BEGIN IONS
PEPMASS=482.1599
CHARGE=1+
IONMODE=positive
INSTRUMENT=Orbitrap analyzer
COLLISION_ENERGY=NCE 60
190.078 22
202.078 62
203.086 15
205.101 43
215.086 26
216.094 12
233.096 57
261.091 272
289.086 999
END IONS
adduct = [M+H]+
formula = C29H23NO6
rdbe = 19
class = Organic acids and derivatives > Carboxylic acids and derivatives
name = EiM07-29223
smiles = c1ccccc1-c1coc2cc3oc(=O)c(CC(=O)NC(Cc4ccccc4)C(=O)O)c(C)c3cc12
